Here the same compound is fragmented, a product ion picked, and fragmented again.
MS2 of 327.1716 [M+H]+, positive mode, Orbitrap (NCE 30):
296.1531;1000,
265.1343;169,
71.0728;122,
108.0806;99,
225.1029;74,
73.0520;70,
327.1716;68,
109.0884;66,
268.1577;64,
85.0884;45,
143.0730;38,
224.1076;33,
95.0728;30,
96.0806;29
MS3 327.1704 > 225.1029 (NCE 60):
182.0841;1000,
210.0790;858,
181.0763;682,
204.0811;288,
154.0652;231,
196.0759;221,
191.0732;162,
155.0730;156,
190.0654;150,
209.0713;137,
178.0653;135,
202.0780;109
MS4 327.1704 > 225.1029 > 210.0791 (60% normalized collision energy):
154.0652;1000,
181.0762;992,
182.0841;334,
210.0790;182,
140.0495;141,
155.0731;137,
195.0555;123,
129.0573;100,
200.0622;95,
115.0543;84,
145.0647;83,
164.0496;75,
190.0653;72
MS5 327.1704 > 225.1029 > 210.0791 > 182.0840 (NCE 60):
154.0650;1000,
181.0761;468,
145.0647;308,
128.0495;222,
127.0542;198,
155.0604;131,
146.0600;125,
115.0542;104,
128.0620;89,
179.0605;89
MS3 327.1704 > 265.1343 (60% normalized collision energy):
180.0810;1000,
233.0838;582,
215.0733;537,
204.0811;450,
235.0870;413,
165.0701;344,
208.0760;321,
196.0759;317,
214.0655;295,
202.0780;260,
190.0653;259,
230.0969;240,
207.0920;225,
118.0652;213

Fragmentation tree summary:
C19H23N2O3+ -(C2H6O2)-> C17H17N2O+
Which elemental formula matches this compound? C19H22N2O3. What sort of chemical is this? Organoheterocyclic compounds > Indoles and derivatives. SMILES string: CCC1=NC2CC3(C(=O)N(OC)c4ccccc43)C3CC1C2CO3. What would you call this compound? Humantenmine.
